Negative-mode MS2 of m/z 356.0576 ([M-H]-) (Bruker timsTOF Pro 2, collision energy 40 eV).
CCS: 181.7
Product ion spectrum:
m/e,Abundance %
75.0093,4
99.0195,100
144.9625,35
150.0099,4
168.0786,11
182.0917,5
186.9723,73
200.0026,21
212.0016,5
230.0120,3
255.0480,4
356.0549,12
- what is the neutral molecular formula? C15H17Cl2N3O3
- What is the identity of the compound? 3-{2-[2-(3,4-dichlorophenyl)morpholin-4-yl]ethyl}imidazolidine-2,4-dione
- Annotation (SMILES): O=C1CNC(=O)N1CCN1CCOC(c2ccc(Cl)c(Cl)c2)C1
